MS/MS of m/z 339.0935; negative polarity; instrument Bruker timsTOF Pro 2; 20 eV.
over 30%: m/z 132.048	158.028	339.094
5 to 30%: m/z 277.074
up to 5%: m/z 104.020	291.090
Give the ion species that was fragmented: [M-H]-. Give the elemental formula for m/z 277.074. C14H14ClN2O2-. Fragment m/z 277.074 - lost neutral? C2H6S. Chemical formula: C16H21ClN2O2S. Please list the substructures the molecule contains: alcohol; urea; thioether; benzene ring; aryl chloride. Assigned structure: O=C(NCC1(O)CCSC1)NCC1(c2ccc(Cl)cc2)CC1.
